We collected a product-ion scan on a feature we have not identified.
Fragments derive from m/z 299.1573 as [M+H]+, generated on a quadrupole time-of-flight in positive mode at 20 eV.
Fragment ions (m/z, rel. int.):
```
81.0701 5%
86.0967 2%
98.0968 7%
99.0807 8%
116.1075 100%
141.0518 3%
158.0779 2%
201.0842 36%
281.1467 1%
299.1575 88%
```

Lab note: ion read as [M+H]+, so M = 299.1573 - 1.0073 = 298.1500 Da.
Mass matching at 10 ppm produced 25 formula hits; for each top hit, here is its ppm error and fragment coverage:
C10H18N8O3 -0.5 ppm, 99%
C15H20F2N2O2 +2.5 ppm, 100%
C18H19FN2O +6.3 ppm, 97%
C8H17F3N8O +7.7 ppm, 98%
Most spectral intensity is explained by C15H20F2N2O2; it sits at +2.5 ppm with RDBE 6.
Breaking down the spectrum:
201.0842 C9H11F2N2O+, loss of C6H10O
116.1075 C6H14NO+, loss of C9H7F2NO
99.0807 C6H11O+, loss of C9H10F2N2O
98.0968 C6H12N+, loss of C9H9F2NO2
81.0701 C6H9+, loss of C9H12F2N2O2
Pieces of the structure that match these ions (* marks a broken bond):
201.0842 *NC(=O)NCc1ccc(C(F)F)cc1
116.1075 *NC1CCOC1(C)C
99.0807 *C1CCOC1(C)C
In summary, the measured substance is CC1(C)OCCC1NC(=O)NCc1ccc(C(F)F)cc1, of composition C15H20F2N2O2.
